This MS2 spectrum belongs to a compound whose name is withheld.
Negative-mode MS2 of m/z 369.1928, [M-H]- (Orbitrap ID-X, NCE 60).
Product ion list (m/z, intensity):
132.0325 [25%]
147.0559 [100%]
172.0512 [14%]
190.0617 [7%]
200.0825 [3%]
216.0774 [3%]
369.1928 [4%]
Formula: C20H26N4O3
Smiles: Cn1c(=O)[nH]c2ccc(C(=O)NC3CCN(C(=O)C4CCCCC4)C3)cc21
